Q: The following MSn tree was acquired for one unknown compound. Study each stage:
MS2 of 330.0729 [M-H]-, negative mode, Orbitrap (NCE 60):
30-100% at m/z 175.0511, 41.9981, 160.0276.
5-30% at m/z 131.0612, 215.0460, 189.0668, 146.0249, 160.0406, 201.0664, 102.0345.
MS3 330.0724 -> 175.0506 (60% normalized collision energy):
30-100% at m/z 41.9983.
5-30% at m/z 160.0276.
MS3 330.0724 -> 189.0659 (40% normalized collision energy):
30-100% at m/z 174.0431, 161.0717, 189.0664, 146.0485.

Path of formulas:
C15H12N3O6- -(C6H5NO4)-> C9H7N2O2-
C15H12N3O6- -(C5H3NO4)-> C10H9N2O2-
Formula	C15H13N3O6
Smiles	O=C(O)CNc1cccc2c1C(=O)N(C1CCC(=O)NC1=O)C2=O
Name	Thalidomide-NH-CH2-COOH
